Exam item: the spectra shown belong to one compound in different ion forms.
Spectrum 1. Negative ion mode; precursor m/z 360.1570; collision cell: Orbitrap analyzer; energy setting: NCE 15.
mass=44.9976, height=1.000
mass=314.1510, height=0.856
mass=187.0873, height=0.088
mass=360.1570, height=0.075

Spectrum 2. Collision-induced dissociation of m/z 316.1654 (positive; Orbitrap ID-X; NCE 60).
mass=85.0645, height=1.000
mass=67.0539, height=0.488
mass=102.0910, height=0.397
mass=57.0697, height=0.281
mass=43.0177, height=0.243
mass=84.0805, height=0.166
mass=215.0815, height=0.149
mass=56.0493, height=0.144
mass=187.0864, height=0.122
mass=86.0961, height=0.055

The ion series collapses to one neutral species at 315.1588 from 360.1570 as [M+HCOO]-; 315.1581 from 316.1654 as [M+H]+.
{"formula": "C17H21N3O3", "fragments": "from the [M+HCOO]- precursor, 314.1510 C17H20N3O3-, 187.0873 C11H11N2O-", "smiles": "O=C(NCC1CCCO1)Nc1cc2c3c(c1)CCN3C(=O)CC2"}
